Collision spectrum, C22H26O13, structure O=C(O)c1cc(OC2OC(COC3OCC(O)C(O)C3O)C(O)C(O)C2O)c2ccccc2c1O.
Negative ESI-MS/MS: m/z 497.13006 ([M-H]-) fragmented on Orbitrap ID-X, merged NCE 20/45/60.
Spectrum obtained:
+++ 30-100%	202.02635 [C11H6O4-]
++ 5-30%	497.12781 [C22H25O13-]	159.04475 [C10H7O2-]	158.03701 [C10H6O2-]
+ 0-5%	213.05490 [C13H9O3-]	203.03419 [C11H7O4-]	201.05481 [C12H9O3-]	171.04469 [C11H7O2-]
